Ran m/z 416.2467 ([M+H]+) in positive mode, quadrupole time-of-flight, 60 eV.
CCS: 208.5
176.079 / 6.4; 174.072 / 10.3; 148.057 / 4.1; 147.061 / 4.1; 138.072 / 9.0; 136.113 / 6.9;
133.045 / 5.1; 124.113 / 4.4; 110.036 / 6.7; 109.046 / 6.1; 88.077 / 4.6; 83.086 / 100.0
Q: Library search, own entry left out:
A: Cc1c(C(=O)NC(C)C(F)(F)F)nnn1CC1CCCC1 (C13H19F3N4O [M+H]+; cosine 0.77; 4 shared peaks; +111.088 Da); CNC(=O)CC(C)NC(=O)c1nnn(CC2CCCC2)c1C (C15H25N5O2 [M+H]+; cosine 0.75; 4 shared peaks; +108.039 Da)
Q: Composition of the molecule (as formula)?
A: C22H30FN5O2
Q: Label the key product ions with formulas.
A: 174.072 C11H9FN+, 138.072 C8H9FN+, 83.086 C6H11+
Q: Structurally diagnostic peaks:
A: 109.046 = fluorobenzyl
Q: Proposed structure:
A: Cc1c(C(=O)NCC(c2cccc(F)c2)N2CCOCC2)nnn1CC1CCCC1
